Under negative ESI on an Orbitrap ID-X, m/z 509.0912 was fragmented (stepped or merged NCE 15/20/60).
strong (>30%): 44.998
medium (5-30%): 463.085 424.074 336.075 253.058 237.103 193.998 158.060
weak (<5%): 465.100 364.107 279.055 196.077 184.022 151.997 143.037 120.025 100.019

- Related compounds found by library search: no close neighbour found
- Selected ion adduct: [M+HCOO]-
- Which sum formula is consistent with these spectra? C21H16F4N4O2S
- What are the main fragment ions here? 463.085 C21H15F4N4O2S-
- Parent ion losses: CH2O2 (formic acid from the adduct) to 463.085
- Structure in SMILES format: c1(C(=O)NC)ccc(N2C(=S)N(c3ccc(C#N)c(C(F)(F)F)c3)C(=O)C2(C)C)cc1F
- Known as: Enzalutamide
